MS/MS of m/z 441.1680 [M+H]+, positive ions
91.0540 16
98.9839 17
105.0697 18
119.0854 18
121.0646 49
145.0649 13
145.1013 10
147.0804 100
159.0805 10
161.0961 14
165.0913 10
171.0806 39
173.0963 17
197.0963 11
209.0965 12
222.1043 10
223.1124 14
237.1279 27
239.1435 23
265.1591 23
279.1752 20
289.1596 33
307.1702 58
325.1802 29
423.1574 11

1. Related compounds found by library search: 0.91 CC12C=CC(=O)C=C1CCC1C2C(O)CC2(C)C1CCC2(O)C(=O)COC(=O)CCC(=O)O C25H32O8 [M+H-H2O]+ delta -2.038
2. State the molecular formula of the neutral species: C21H29O8P
3. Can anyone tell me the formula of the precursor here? C21H30O8P+
4. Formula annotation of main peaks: 325.1802 C21H25O3+; 307.1702 C21H23O2+; 289.1596 C21H21O+; 239.1435 C17H19O+; 237.1279 C17H17O+; 171.0806 C12H11O+; 147.0804 C10H11O+; 121.0646 C8H9O+
5. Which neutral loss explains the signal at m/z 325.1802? H5O5P
6. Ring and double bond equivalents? 8
7. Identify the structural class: Steroids and steroid derivatives / Pregnane steroids
8. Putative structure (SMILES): CC12C=CC(=O)C=C1CCC1C2C(O)CC2(C)C1CCC2(O)C(=O)COP(=O)(O)O
9. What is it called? Prednisolone phosphate
10. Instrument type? Orbitrap ID-X
11. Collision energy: stepped or merged NCE 15/20/60
